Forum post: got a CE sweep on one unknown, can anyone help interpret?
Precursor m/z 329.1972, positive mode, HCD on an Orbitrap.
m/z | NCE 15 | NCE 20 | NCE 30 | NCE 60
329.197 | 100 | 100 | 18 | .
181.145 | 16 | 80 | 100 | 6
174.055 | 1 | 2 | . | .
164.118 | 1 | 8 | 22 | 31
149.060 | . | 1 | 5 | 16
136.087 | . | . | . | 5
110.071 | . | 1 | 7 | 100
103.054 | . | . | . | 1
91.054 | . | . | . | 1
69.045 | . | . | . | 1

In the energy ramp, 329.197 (C18H25N4O2+) starts as the base peak and 110.071 (C5H8N3+) ends as it.
adduct	[M+H]+
fragments	181.145 C9H17N4+; 164.118 C9H14N3+; 149.060 C9H9O2+; 110.071 C5H8N3+
formula	C18H24N4O2
smiles	CCc1ccc(O)c(C(=O)NC2CCN(c3nccn3C)CC2)c1
